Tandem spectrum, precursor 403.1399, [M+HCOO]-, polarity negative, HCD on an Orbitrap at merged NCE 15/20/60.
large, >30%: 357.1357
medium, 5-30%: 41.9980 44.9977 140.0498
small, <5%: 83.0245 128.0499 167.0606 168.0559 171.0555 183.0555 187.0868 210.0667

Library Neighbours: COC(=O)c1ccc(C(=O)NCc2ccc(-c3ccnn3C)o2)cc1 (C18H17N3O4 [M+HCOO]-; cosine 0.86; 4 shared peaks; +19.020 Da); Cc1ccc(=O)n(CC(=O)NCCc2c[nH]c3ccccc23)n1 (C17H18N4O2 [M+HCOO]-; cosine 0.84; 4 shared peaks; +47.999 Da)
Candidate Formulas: C13H28ClFN4S2 (-3.1 ppm), C21H18N4O2 (-3.6 ppm), C21H23FO2S (+4.0 ppm); 41 CHNOPSFCl formulas within 5 ppm
Formula: C21H18N4O2
Smiles: O=C(Cc1nnc(-c2ccc3ncccc3c2)o1)NCCc1ccccc1
